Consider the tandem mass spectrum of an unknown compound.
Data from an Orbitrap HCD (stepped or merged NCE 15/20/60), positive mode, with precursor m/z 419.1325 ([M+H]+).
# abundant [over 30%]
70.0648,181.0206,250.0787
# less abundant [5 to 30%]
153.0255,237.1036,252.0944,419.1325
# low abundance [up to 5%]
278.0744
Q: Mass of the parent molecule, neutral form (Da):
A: 418.1253
Q: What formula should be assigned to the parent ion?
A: C20H18F3N4O3+
Q: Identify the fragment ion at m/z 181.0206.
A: C8H3F2N2O+
Q: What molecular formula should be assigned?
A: C20H17F3N4O3
Q: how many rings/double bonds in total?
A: 13
Q: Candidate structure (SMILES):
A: COc1ccc(NC(=O)N2CCCC2c2nc(-c3ccc(F)cc3F)no2)cc1F
